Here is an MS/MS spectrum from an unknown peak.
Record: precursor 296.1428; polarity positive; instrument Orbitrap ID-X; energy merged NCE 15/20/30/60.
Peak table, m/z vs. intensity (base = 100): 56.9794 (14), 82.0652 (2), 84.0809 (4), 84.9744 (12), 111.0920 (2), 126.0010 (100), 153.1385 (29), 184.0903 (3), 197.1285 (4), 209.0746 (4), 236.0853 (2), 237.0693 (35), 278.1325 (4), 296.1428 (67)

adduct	[M+H]+
formula	C14H21N3O2S
smiles	CCCNC(=O)C1CCCN(C(=O)c2csnc2C)C1
